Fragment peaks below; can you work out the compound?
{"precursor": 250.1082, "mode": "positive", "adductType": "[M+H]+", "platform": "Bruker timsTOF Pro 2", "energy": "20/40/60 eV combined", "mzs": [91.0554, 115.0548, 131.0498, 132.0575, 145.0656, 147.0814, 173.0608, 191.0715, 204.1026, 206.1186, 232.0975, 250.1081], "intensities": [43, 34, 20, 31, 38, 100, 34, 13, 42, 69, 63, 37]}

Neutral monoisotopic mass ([M+H]+): 250.1082 - 1.0073 = 249.1009 Da
10 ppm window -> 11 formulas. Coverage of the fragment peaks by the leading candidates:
C13H15NO4 +3.3 ppm, 100%
C8H16ClN5O2 +6.7 ppm, 84%
C7H16N5O3P +7.4 ppm, 100%
Parsimony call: C13H15NO4 (+3.3 ppm, RDBE 7) beats C7H16N5O3P, which covers the fragments equally but needs more heteroatom kinds.
Observed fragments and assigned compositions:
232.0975 C13H14NO3+, loss of water (H2O)
206.1186 C12H16NO2+, loss of carbon dioxide (CO2)
204.1026 C12H14NO2+, loss of formic acid (or H2O + CO) (CH2O2)
173.0608 C11H9O2+, loss of C2H7NO2
147.0814 C10H11O+, loss of C3H5NO3
145.0656 C10H9O+, loss of C3H7NO3
132.0575 C9H8O+, loss of C4H8NO3
115.0548 C9H7+, loss of C4H9NO4
91.0554 C7H7+, loss of C6H9NO4; benzyl/tropylium
Fragment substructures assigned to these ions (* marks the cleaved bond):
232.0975 *C(=O)C1CC(=O)N(C)C1c1ccc(OC)cc1
206.1186 *C1CC(=O)N(C)C1c1ccc(OC)cc1
204.1026 *C1CC(=O)N(C)C1c1ccc(OC)cc1
Output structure COc1ccc(C2C(C(=O)O)CC(=O)N2C)cc1, formula C13H15NO4.
Note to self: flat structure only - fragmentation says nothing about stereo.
